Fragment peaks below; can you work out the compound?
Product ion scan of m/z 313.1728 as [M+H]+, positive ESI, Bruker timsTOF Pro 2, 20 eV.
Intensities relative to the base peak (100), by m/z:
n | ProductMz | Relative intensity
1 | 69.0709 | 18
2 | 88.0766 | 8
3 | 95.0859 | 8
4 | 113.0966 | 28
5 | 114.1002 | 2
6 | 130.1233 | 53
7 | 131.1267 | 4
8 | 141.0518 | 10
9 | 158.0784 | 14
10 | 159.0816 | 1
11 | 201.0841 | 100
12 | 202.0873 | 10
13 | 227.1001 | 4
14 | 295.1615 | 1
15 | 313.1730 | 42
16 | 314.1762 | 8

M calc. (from [M+H]+): 313.1728 - 1.0073 = 312.1655 Da
There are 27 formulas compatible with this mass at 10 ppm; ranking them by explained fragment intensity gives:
C16H22F2N2O2 +1.9 ppm, 81%
C11H25FN4O3S +7.6 ppm, 72%
C10H24N4O7 +3.3 ppm, 69%
C9H19F3N8O +6.8 ppm, 40%
C16H22F2N2O2 explains the most fragment signal, so it is taken as the formula (+1.9 ppm, 6 rings plus double bonds).
Given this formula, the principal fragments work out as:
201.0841 C9H11F2N2O+, loss of C7H12O
158.0784 C8H10F2N+, loss of C8H13NO2
130.1233 C7H16NO+, loss of C9H7F2NO
113.0966 C7H13O+, loss of C9H10F2N2O
69.0709 C5H9+, loss of C11H14F2N2O2
Fragment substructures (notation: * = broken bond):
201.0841 *NC(=O)NCCc1ccc(F)c(F)c1
158.0784 *NCCc1ccc(F)c(F)c1
130.1233 *NC1CC(C)OC(C)C1
113.0966 *C1CC(C)OC(C)C1
What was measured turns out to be CC1CC(NC(=O)NCCc2ccc(F)c(F)c2)CC(C)O1, i.e. C16H22F2N2O2.
